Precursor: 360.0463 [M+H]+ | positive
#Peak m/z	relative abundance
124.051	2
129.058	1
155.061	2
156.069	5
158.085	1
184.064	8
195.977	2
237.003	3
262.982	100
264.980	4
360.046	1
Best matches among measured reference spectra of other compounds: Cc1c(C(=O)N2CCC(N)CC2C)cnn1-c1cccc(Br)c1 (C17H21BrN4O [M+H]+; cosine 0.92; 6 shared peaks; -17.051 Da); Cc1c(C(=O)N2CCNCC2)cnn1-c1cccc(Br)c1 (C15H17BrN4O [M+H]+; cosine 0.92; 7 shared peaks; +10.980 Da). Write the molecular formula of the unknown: C15H14BrN5O. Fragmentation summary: 262.982 C11H8BrN2O+; 237.003 C10H10BrN2+; 184.064 C9H6N5+; 156.069 C10H8N2+. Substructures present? amide; benzene ring; pyrazole; aryl bromide. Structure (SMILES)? Cc1c(C(=O)Nc2cnn(C)c2)cnn1-c1cccc(Br)c1. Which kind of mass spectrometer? Bruker timsTOF Pro 2. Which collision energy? 40 eV. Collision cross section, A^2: 189.5.
